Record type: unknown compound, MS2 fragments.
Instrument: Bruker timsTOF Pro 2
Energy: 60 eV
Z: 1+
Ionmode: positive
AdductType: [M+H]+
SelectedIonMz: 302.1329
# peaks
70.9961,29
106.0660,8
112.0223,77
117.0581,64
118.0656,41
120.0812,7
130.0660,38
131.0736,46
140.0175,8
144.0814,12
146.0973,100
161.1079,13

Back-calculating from [M+H]+, 302.1329 - 1.0073 yields a neutral mass of 301.1256 Da.
33 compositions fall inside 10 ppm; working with C16H19N3OS (+2.5 ppm; RDBE 9).
The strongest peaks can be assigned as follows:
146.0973 C10H12N+, loss of C6H8N2OS
131.0736 C9H9N+, loss of C7H11N2OS
118.0656 C8H8N+, loss of C8H12N2OS
117.0581 C8H7N+, loss of C8H13N2OS
112.0223 C5H6NS+, loss of C11H14N2O
Fragment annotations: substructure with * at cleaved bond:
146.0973 *CCC(CC*)c1ccccn1
112.0223 *Cc1csc(C)n1
ID: Cc1nc(CC(=O)N2CCC(c3ccccn3)CC2)cs1  FORMULA: C16H19N3OS
